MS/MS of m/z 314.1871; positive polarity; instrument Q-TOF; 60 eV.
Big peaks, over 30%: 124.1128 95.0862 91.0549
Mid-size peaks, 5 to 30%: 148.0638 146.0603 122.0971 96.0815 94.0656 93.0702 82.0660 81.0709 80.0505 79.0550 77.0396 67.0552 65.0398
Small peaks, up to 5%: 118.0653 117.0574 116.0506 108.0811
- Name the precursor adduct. [M+H]+
- What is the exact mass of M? 313.1790
- What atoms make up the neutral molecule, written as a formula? C18H23N3O2
- Main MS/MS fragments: 124.1128 C8H14N+, 122.0971 C8H12N+, 95.0862 C7H11+, 94.0656 C6H8N+, 91.0549 C7H7+, 82.0660 C5H8N+, 79.0550 C6H7+, 77.0396 C6H5+
- What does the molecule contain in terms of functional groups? secondary amine, benzene ring, pyrrolidine
- Which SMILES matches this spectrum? Cc1ccccc1OCc1noc(C23CCCCC2NCC3)n1
- Compound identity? rac-(3aR,7aS)-3a-{3-[(2-methylphenoxy)methyl]-1,2,4-oxadiazol-5-yl}-octahydro-1H-indole
